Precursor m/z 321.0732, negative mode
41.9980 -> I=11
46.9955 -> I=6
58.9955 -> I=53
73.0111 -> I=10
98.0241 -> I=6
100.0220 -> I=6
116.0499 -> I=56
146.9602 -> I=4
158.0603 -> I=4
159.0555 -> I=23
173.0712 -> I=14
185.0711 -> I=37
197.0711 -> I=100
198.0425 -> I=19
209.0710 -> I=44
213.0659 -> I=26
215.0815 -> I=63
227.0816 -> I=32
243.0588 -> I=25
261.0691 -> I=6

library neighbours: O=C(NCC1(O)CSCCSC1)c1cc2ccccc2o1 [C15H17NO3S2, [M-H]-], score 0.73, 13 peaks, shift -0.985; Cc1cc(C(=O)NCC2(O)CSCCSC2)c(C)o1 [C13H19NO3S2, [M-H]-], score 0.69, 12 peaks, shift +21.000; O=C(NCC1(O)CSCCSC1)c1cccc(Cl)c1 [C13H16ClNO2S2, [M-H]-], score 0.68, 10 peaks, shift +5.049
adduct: [M-H]-
candidate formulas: C15H18N2O2S2 (-1.5 ppm), C7H17ClF2N6O2S (+4.5 ppm), C9H15ClF4N4O2 (-4.6 ppm); 43 CHNOPSFCl formulas within 5 ppm
formula: C15H18N2O2S2
groups: amide, alcohol, thioether, benzene ring, indole
smiles: O=C(NCC1(O)CSCCSC1)c1cc2ccccc2[nH]1
instrument: Orbitrap ID-X
collision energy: NCE 45
